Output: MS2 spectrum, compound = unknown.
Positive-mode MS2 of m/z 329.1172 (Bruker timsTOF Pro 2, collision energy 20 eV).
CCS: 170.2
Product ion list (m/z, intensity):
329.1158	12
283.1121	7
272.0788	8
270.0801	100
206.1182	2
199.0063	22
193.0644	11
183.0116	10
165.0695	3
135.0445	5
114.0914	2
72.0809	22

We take [M+H]+, so the intact neutral weighs 329.1172 - 1.0073 = 328.1099 Da.
Filtering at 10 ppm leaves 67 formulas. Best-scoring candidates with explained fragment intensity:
C12H14F2N6O3 +1.2 ppm, 96%
C14H20N2O5S +1.9 ppm, 96%
C16H17N4O2P +3.1 ppm, 96%
NOTE: C14H20N2O5S and C12H14F2N6O3 tie on coverage -> reporting C14H20N2O5S (+1.9 ppm, RDBE 6)
Given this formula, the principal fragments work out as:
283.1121 C13H19N2O3S+, loss of CH2O2
270.0801 C12H16NO4S+, loss of C2H5NO
199.0063 C8H7O4S+, loss of C6H14N2O
193.0644 C6H13N2O3S+, loss of C8H8O2
183.0116 C8H7O3S+, loss of C6H14N2O2
135.0445 C8H7O2+, loss of C6H14N2O3S
72.0809 C4H10N+, loss of C10H11NO5S; valine immonium
Which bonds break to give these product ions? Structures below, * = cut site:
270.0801 *C(NS(=O)(=O)c1cccc2c1OCCO2)C(C)C
199.0063 *S(=O)(=O)c1cccc2c1OCCO2
193.0644 *S(=O)(=O)NC(C(=O)NC)C(C)C
135.0445 *c1cccc2c1OCCO2
Identified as (2S)-2-(2,3-dihydro-1,4-benzodioxine-5-sulfonamido)-N,3-dimethylbutanamide (C14H20N2O5S); SMILES: CNC(=O)C(NS(=O)(=O)c1cccc2c1OCCO2)C(C)C
